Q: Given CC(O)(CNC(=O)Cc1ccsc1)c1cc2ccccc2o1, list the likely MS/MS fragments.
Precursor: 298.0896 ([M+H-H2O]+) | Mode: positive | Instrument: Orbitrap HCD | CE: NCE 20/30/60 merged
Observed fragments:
97.011 41 "C5H5S+"; 105.070 13 "C8H9+"; 129.070 8 "C10H9+"; 133.065 8 "C9H9O+"; 152.016 10 "C7H6NOS+"; 159.068 12 "C10H9NO+";
174.091 100 "C11H12NO+"; 298.090 13 "C17H16NO2S+"
